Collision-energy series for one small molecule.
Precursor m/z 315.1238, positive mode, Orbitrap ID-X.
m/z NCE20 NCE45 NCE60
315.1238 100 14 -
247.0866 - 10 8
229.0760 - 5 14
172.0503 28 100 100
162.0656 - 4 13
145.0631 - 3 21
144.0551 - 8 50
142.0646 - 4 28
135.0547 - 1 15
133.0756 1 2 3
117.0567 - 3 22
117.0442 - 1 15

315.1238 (C19H15N4O+) dominates at low energy and 172.0503 (C9H6N3O+) at high energy.
Identify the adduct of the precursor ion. [M+H]+
Give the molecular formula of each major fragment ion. 247.0866 C16H11N2O+; 229.0760 C16H9N2+; 172.0503 C9H6N3O+; 145.0631 C8H7N3+; 144.0551 C8H6N3+; 142.0646 C10H8N+
Neutral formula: C19H14N4O
What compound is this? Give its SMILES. O=C(Nc1ccc2ccccc2c1)c1ccc(-n2cccn2)nc1
